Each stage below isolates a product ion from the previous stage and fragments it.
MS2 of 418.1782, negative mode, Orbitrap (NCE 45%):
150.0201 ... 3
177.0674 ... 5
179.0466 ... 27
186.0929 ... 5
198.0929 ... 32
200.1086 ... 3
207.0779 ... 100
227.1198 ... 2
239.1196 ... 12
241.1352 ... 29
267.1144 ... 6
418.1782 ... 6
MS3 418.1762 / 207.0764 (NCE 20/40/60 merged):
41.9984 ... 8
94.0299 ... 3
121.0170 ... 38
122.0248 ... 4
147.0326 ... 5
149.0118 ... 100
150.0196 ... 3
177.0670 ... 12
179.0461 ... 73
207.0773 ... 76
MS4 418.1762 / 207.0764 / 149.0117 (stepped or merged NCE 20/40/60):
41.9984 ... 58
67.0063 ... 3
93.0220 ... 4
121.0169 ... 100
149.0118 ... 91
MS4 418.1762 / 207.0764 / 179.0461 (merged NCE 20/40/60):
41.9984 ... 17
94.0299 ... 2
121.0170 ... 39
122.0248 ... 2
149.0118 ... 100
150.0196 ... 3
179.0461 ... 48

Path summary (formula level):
C24H24N3O4-, minus C14H13NO gives C10H11N2O3-, minus C3H8N gives C7H3NO3-
C24H24N3O4-, minus C14H13NO gives C10H11N2O3-, minus C2H4 gives C8H7N2O3-
ADDUCT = [M-H]-
FORMULA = C24H25N3O4
SMILES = Cc1cc(C)c2[nH]c3c(c(=O)c2c1)CN(CC(=O)Nc1ccc2c(c1)OCCO2)CC3
